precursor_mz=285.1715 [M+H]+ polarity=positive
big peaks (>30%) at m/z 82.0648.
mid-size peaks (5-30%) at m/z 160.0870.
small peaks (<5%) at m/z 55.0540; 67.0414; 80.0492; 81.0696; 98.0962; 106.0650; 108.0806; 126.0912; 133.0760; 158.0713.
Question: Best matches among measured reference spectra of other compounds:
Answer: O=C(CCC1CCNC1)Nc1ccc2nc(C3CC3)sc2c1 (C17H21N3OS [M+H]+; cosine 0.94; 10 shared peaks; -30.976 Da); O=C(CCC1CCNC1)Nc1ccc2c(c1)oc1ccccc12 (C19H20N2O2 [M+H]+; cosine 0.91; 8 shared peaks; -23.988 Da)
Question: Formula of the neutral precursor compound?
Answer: C16H20N4O
Question: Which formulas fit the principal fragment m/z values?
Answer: 160.0870 C9H10N3+; 158.0713 C9H8N3+; 126.0912 C7H12NO+; 82.0648 C5H8N+; 80.0492 C5H6N+; 67.0414 C4H5N+
Question: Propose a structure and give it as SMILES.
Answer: O=C(CCC1CCNC1)Nc1ccc(-n2cccn2)cc1
Question: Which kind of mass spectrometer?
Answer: Orbitrap ID-X
Question: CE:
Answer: NCE 60%
